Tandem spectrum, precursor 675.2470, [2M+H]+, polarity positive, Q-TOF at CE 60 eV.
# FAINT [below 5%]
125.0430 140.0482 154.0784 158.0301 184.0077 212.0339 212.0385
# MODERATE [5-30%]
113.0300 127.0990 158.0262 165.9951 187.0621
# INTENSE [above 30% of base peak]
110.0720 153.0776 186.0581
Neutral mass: 337.1209
Formula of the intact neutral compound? C14H19N5O3S
Product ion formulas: 165.9951 C7H4NO2S+; 158.0262 C6H8NO2S+; 153.0776 C6H9N4O+; 127.0990 C5H11N4+; 110.0720 C5H8N3+
Total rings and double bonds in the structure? 8
Does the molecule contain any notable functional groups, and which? ester; urea; thiophene
In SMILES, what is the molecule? CCOC(=O)c1sc(NC(=O)NCCCc2nc[nH]n2)cc1C
